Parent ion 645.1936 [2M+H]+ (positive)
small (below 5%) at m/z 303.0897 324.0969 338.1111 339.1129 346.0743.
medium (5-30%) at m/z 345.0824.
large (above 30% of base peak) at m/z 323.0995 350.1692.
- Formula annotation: C16H13F3N2O2
- Which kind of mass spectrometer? Bruker timsTOF Pro 2
- Energy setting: 20 eV
- CCS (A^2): 229.4
